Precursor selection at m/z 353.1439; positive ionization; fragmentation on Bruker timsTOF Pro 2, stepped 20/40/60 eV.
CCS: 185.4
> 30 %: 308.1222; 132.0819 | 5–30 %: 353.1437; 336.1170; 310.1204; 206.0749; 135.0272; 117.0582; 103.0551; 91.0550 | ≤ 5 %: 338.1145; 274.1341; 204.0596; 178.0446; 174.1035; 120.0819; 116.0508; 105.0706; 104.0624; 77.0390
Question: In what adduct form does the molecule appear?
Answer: [M+H]+
Question: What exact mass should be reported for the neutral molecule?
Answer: 352.1358
Question: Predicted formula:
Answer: C19H20N4OS
Question: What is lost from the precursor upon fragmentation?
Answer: H3N (ammonia) to 336.1170, CH3NO (formamide (or NH3 + CO)) to 308.1222
Question: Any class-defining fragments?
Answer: 91.0550 = benzyl/tropylium; 77.0390 = phenyl
Question: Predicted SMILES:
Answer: O=C(N)C(Cc1ccccc1)Sc1nnc(-c2ccc(CC)cc2)[nH]1
